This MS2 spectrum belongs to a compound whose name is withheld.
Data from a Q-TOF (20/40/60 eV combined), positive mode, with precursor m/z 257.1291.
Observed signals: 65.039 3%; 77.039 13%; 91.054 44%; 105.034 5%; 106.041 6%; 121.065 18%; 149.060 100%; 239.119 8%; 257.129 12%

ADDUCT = [M+H]+
FORMULA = C15H16N2O2
SMILES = COc1cc(C(=O)NCc2ccccn2)ccc1C
NAME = 3-methoxy-4-methyl-N-[(pyridin-2-yl)methyl]benzamide
